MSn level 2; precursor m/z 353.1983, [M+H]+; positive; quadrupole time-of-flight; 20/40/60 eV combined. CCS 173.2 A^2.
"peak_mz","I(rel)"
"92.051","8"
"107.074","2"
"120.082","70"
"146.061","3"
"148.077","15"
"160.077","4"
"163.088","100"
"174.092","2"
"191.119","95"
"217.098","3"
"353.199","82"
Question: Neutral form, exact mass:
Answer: 352.1899
Question: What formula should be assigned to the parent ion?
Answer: C20H25N4O2+
Question: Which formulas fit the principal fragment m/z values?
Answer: 217.098 C12H13N2O2+, 191.119 C11H15N2O+, 163.088 C9H11N2O+, 160.077 C10H10NO+, 148.077 C9H10NO+, 120.082 C8H10N+, 92.051 C6H6N+
Question: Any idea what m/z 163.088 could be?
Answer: C9H11N2O+
Question: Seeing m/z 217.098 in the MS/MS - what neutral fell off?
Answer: C8H12N2
Question: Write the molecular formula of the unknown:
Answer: C20H24N4O2
Question: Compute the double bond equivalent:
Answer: 11
Question: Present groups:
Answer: urea; pyridine; piperidine
Question: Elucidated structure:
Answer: Cc1cccnc1CCNC(=O)N1CC2CC(C1)c1cccc(=O)n1C2
